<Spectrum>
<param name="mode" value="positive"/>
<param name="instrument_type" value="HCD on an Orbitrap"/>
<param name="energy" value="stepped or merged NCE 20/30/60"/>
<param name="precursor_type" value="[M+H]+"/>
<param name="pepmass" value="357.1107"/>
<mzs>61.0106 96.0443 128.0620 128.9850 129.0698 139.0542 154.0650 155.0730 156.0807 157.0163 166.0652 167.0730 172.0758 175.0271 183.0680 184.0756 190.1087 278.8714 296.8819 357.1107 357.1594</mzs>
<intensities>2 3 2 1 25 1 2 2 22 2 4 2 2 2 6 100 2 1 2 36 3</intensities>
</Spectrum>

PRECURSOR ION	C18H18ClN4O2+
FORMULA	C18H17ClN4O2
NAME	4-CHLORO-1-ETHYL-N-[(2-PHENOXYPYRIDIN-3-YL)METHYL]-1H-PYRAZOLE-3-CARBOXAMIDE
SMILES	CCn1cc(Cl)c(C(=O)NCc2cccnc2Oc2ccccc2)n1
